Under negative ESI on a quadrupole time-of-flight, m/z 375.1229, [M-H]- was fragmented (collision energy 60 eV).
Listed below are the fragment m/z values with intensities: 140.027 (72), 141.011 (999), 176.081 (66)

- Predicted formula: C18H21ClN4O3
- Which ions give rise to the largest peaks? 141.011 C7H6ClO-, 140.027 C7H7ClN-
- Top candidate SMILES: Cc1cc(Cl)ccc1OCC(=O)NCC1CCn2ncc(C(N)=O)c2C1
- What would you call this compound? 5-{[2-(4-chloro-2-methylphenoxy)acetamido]methyl}-4H,5H,6H,7H-pyrazolo[1,5-a]pyridine-3-carboxamide
